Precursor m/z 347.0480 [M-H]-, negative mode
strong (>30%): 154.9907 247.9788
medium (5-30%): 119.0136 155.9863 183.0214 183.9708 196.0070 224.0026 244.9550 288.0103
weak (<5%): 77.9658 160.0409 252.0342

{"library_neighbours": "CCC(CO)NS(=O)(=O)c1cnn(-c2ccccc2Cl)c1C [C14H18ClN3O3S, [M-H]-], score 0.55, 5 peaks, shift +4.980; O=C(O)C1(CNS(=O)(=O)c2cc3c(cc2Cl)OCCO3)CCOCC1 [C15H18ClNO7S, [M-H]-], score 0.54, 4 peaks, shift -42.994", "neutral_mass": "348.0547", "formula": "C13H17ClN2O5S", "rdbe": "6", "smiles": "CC(C)(CC(N)=O)NS(=O)(=O)c1cc2c(cc1Cl)OCCO2", "name": "3-(7-chloro-2,3-dihydro-1,4-benzodioxine-6-sulfonamido)-3-methylbutanamide", "instrument": "Bruker timsTOF Pro 2", "collision_energy": "40 eV", "ccs": "176.0"}
